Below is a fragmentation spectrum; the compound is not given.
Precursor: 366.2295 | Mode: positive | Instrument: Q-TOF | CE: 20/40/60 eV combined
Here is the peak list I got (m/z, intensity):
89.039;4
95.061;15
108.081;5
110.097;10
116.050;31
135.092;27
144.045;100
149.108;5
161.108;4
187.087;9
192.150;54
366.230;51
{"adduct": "[M+H]+", "formula": "C21H27N5O", "smiles": "C1CCC(CN(C)C(=O)c2cc3ccccn3c2)C(c2cnn(C)c2)N1C"}
